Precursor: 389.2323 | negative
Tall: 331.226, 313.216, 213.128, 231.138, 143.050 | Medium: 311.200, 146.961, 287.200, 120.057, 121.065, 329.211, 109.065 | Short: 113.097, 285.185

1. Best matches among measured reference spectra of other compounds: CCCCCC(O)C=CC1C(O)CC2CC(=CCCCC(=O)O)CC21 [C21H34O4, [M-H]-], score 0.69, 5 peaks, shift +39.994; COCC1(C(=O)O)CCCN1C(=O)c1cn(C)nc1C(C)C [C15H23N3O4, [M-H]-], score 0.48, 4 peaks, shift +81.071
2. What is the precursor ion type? [M-H]-
3. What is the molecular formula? C23H34O5
4. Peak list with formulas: 331.226 C21H31O3-, 313.216 C21H29O2-, 311.200 C21H27O2-, 287.200 C19H27O2-, 231.138 C15H19O2-, 213.128 C15H17O-, 143.050 C10H7O-, 120.057 C8H8O-
5. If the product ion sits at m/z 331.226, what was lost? C2H2O2
6. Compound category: Phenoxyacetic acid derivatives
7. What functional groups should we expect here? carboxylic acid; alcohol; benzene ring
8. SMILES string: C1c2cccc(OCC(=O)O)c2CC2CC(O)C(CCC(O)CCCCC)C12
9. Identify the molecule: Treprostinil
10. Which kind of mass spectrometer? Orbitrap ID-X
11. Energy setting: NCE 60%
